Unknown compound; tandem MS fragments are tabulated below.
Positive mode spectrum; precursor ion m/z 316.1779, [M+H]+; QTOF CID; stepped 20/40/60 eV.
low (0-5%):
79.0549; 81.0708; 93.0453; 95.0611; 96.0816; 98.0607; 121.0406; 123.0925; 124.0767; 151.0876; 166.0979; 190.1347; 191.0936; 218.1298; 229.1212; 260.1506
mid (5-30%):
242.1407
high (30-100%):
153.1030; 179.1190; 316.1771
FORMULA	C16H21N5O2
SMILES	CCc1nnc(C2CCCN(C(=O)c3ccc(C)nn3)C2C)o1
